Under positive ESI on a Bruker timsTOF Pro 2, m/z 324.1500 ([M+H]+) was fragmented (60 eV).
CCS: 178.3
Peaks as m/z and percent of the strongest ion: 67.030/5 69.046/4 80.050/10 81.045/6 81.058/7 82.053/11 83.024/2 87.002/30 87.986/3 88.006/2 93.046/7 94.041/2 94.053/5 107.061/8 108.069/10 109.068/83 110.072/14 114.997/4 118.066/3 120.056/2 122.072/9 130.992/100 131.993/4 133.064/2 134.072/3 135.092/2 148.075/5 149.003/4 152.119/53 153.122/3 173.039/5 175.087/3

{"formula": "C14H21N5O2S", "precursor_ion": "C14H22N5O2S+", "fragments": "152.119 C8H14N3+, 130.992 C3H3N2O2S+, 108.069 C6H8N2+, 87.002 C2H3N2S+, 80.050 C5H6N+", "smiles": "CCCCc1ccnc(NS(=O)(=O)c2cn(C(C)C)cn2)n1"}
